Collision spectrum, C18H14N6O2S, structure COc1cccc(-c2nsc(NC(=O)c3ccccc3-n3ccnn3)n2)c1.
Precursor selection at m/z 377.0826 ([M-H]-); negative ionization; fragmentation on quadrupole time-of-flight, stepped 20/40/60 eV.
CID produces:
[183.0440:5]; [184.0518:100]; [189.0135:21]; [206.0392:5]; [216.0242:38]; [334.0531:8]; [349.0778:18]; [377.0838:64]
CCS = 192.8
